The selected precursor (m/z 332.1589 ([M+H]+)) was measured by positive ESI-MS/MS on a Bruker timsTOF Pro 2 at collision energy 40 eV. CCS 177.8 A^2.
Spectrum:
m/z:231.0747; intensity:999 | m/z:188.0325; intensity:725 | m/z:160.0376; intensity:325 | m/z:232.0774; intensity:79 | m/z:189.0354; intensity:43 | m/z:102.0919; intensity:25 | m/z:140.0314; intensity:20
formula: C15H20F3N3O2
smiles: Cc1nc(C(F)(F)F)ccc1C(=O)NCCN1CCOCC1C
